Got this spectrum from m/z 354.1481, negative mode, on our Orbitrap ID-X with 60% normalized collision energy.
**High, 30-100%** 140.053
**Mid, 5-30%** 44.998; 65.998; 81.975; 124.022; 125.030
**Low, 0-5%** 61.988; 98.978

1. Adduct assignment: [M+HCOO]-
2. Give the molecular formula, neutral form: C15H23N3O2S
3. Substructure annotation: amide, lactam, thiazole
4. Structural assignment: CC(NC(=O)C1CCCC(=O)N1)c1nc(C(C)(C)C)cs1
